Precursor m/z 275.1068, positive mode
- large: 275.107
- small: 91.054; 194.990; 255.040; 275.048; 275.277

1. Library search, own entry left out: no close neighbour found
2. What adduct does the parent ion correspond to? [M+H]+
3. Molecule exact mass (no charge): 274.0994
4. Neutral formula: C19H14O2
5. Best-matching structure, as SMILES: C=C=CC(=O)c1ccccc1C#Cc1ccc(OC)cc1
6. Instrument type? Orbitrap ID-X
7. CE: NCE 20
